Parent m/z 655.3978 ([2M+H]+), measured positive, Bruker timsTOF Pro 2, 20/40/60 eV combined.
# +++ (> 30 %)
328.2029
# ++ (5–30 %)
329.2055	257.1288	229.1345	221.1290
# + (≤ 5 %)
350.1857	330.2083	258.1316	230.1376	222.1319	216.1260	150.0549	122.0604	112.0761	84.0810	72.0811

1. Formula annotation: C19H25N3O2
2. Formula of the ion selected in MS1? C38H51N6O4+
3. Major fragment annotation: 328.2029 C19H26N3O2+, 257.1288 C15H17N2O2+, 221.1290 C12H17N2O2+
4. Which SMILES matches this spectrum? N#CC1CCCC(Nc2cccc(OCC(=O)N3CCCC3)c2)C1
5. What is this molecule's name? 3-({3-[2-oxo-2-(pyrrolidin-1-yl)ethoxy]phenyl}amino)cyclohexane-1-carbonitrile
